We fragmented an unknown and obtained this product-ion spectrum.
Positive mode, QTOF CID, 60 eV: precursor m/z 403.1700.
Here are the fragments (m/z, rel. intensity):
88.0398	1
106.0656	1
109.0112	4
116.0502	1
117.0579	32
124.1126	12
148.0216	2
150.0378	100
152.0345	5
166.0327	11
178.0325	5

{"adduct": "[M+H]+", "precursor_ion": "C21H27N2O4S+", "fragments": "178.0325 C9H8NOS+, 166.0327 C8H8NOS+, 152.0345 C7H6NO3+, 150.0378 C8H8NS+, 124.1126 C8H14N+, 117.0579 C8H7N+, 109.0112 C6H5S+", "formula": "C21H26N2O4S", "smiles": "COC(=O)C1CC2CCCCC2N1C(=O)CCN1C(=O)CSc2ccccc21"}
